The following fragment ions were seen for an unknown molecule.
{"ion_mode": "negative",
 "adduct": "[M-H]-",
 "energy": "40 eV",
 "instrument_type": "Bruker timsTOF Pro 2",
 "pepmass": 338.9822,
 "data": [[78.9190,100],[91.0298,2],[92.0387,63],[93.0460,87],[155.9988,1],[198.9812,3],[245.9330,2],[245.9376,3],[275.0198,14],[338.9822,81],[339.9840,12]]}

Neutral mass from [M-H]-: 338.9822 + 1.0073 = 339.9895 Da.
Allowing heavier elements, C13H13BrN2O2S fits at +4.0 ppm (RDBE 8).
Major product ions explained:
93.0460 C5H5N2-, loss of C8H7BrO2S
92.0387 C5H4N2-, loss of C8H8BrO2S
78.9190 Br-, loss of C13H12N2O2S; bromide
These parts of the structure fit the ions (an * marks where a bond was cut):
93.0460 *Nc1ccncc1
92.0387 *Nc1ccncc1
Solution: 4-bromo-2,5-dimethyl-N-(pyridin-4-yl)benzene-1-sulfonamide (C13H13BrN2O2S), SMILES Cc1cc(S(=O)(=O)Nc2ccncc2)c(C)cc1Br.
